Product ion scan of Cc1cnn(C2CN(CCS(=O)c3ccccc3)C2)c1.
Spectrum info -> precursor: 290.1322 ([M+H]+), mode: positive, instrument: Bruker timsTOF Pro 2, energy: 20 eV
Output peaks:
82.066 <407> C5H8N+,
83.061 <67> C4H7N2+,
108.069 <158> C6H8N2+,
121.077 <81> C7H9N2+,
122.084 <42> C7H10N2+,
123.027 <29> C7H7S+,
136.088 <21> C7H10N3+,
137.095 <36>,
164.119 <1000> C9H14N3+,
208.080 <25> C11H14NOS+,
290.133 <302> C15H20N3OS+
CCS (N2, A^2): 167.3
